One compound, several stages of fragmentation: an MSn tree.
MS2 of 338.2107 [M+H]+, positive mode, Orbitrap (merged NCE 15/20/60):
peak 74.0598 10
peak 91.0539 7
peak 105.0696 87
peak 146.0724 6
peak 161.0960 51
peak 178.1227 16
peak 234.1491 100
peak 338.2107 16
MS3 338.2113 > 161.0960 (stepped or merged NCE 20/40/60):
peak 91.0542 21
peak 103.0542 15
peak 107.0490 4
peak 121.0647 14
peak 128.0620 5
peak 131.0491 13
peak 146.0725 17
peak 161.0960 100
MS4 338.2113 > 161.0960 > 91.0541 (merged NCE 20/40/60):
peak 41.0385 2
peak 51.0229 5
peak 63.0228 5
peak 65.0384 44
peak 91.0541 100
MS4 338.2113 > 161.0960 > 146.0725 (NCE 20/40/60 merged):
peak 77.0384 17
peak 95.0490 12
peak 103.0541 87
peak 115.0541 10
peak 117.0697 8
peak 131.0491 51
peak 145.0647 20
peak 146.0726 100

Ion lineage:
C22H28NO2+ -(C11H15NO)-> C11H13O+ -(C4H6O)-> C7H7+
C22H28NO2+ -(C11H15NO)-> C11H13O+ -(CH3)-> C10H10O+
FORMULA: C22H27NO2
SMILES: CCC(=O)N(C1CCc2c(cccc2OC)C1)C(C)c1ccccc1
